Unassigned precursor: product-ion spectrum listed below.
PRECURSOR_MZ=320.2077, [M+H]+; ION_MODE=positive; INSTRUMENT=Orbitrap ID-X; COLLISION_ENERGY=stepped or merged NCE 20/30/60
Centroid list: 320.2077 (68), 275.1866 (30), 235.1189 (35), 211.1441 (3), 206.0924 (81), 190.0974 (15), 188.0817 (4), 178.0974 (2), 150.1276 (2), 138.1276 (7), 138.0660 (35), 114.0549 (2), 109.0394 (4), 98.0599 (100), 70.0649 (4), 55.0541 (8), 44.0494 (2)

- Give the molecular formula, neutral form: C16H25N5O2
- Functional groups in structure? amide; tertiary amine; aniline nitrogen; piperidine; pyrimidine
- Proposed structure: C1CC(C(N)=O)(N2CCCCC2)CCN1c1nc(=O)cc(C)[nH]1
